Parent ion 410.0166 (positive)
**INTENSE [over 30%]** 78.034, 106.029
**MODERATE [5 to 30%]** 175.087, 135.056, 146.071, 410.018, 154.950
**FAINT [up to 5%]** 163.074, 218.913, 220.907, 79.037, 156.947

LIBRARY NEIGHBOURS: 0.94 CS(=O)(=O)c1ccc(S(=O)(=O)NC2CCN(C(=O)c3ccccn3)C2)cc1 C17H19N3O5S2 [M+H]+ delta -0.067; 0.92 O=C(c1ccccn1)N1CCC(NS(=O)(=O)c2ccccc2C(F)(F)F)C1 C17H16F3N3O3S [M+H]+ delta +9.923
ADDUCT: [M+H]+
FORMULA: C16H16BrN3O3S
GROUPS: amide, sulfonamide, benzene ring, pyridine, pyrrolidine, aryl bromide
SMILES: N(C1CCN(C(=O)c2ccccn2)C1)S(=O)(=O)c1ccc(Br)cc1
INSTRUMENT: Bruker timsTOF Pro 2
COLLISION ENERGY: 40 eV
CCS: 185.0
